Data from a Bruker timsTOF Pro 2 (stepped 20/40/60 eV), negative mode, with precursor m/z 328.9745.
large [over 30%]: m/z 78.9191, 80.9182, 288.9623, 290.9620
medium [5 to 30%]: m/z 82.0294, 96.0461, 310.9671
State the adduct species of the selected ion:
[M-H]-
MolecularFormula:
C12H9BrF2N2O2
Functional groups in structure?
amide; benzene ring; aryl fluoride; aryl bromide
Suggested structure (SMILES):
Fc1cc(Br)cc(F)c1NC(=O)Cc1cc(C)on1
